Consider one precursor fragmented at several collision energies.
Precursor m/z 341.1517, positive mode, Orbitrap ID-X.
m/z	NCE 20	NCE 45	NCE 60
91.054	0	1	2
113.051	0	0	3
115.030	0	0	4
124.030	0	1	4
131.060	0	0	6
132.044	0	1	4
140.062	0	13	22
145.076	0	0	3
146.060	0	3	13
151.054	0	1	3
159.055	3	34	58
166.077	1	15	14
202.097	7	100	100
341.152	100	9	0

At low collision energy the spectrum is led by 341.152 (C17H18FN6O+); at high energy, 202.097 (C11H12N3O+) takes over.
- In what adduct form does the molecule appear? [M+H]+
- Base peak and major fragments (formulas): 202.097 C11H12N3O+; 166.077 C8H9FN3+; 159.055 C9H7N2O+; 140.062 C6H7FN3+
- Composition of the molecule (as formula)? C17H17FN6O
- Propose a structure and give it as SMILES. Cn1c(N2CCN(c3ncc(F)cn3)CC2)nc2ccccc2c1=O
